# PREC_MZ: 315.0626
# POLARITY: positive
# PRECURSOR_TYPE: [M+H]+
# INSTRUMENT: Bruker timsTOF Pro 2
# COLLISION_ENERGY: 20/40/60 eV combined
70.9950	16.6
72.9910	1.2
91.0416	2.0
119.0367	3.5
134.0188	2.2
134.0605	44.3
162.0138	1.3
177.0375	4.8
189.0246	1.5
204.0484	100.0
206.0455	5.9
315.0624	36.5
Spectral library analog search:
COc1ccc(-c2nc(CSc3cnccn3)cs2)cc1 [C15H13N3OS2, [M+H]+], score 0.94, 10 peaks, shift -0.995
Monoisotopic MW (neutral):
314.0548
Formulas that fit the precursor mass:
C16H14N2OS2 (+1.8 ppm), C14H19O2PS2 (-3.5 ppm), C6H15ClF3N4O3P (+9.8 ppm); 83 CHNOPSFCl formulas within 10 ppm
MolecularFormula:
C16H14N2OS2
Determine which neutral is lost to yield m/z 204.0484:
C5H5NS
Candidate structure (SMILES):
COc1ccc(-c2nc(CSc3ccccn3)cs2)cc1
Which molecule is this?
2-({[2-(4-methoxyphenyl)-1,3-thiazol-4-yl]methyl}sulfanyl)pyridine
